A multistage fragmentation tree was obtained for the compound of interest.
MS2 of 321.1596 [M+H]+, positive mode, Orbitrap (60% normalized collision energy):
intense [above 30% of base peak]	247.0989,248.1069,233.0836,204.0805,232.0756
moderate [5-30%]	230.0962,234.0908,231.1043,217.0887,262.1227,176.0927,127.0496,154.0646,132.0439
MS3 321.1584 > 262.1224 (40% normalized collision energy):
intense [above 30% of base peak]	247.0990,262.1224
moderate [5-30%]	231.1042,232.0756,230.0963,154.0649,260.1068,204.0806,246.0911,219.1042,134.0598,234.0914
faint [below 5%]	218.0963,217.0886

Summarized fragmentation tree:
C20H21N2O2+ -(C2H5NO)-> C18H16NO+
Neutral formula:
C20H20N2O2
Please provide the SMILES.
COc1cccc(-c2[nH]c3ccccc3c2C2CCC(=O)N2C)c1
